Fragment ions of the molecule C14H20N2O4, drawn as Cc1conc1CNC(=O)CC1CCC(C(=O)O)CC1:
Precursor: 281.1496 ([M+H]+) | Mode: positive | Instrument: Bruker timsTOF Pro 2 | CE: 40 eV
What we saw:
95.0861:100[C7H11+] 113.0715:86[C5H9N2O+] 81.0706:83[C6H9+] 96.0449:70[C5H6NO+] 79.0549:18[C6H7+] 123.0808:13[C8H11O+] 84.0449:8[C4H6NO+] 105.0706:8[C8H9+]
